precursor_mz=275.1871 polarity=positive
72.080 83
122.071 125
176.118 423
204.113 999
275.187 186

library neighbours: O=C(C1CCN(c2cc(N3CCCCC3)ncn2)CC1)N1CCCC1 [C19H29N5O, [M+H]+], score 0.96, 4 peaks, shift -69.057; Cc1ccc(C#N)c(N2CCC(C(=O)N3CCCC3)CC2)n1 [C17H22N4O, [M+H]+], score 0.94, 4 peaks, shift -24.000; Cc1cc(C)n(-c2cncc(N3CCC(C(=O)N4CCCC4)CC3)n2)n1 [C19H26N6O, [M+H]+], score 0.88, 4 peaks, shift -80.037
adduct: [M+H]+
neutral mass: 274.1794
formula: C15H22N4O
fragments: 204.113 C11H14N3O+; 176.118 C10H14N3+; 122.071 C6H8N3+; 72.080 C4H10N+
smiles: Cc1ccnc(N2CCC(C(=O)N3CCCC3)CC2)n1
instrument: Orbitrap ID-X
collision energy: NCE 30%
